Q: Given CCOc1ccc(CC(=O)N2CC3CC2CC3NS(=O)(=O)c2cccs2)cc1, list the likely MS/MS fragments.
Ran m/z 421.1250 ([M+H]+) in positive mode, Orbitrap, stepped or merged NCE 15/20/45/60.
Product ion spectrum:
421.1249 100
107.0489 61
135.0803 21
259.0570 21
68.0492 10
96.0805 10
146.9567 5
70.0649 4
